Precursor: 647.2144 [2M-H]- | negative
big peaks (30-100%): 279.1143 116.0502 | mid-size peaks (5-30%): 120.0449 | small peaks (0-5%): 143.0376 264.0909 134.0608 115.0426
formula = C18H16N2O4
fragments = 279.1143 C17H15N2O2-, 120.0449 C7H6NO-, 116.0502 C8H6N-
smiles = [nH]1c(C(=O)NC(C(=O)O)c2ccc(OC)cc2)cc2ccccc12
name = 2-[(1H-indol-2-yl)formamido]-2-(4-methoxyphenyl)acetic acid
instrument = Bruker timsTOF Pro 2
collision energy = 60 eV
ccs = 256.3
